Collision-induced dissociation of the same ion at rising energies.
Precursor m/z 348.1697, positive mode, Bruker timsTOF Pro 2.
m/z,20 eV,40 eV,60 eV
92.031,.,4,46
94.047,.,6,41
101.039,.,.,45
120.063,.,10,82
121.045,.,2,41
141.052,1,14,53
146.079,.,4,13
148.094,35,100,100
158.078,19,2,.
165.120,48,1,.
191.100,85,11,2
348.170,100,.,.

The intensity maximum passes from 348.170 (C16H22F4N3O+) at low energy to 148.094 (C7H12F2N+) at high energy.
Precursor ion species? [M+H]+. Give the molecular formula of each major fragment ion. 191.100 C8H13F2N2O+; 165.120 C7H15F2N2+; 158.078 C8H10F2N+; 148.094 C7H12F2N+; 146.079 C7H10F2N+; 141.052 C8H7F2+; 121.045 C8H6F+; 120.063 C5H8F2N+. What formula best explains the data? C16H21F4N3O. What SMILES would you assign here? C(CNC(=O)NC1CCN(CC(F)F)CC1)c1c(F)cccc1F. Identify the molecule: 3-[1-(2,2-difluoroethyl)piperidin-4-yl]-1-[2-(2,6-difluorophenyl)ethyl]urea.
